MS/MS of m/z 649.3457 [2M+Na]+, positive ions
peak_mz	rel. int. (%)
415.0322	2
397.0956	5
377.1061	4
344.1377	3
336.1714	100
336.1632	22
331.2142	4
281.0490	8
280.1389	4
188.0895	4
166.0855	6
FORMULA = C18H23N3O2
GROUPS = amide; benzene ring; piperidine
SMILES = CCC(C(=O)N1CCC(c2nc(C)no2)CC1)c1ccccc1
INSTRUMENT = Bruker timsTOF Pro 2
COLLISION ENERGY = stepped 20/40 eV
CCS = 251.6
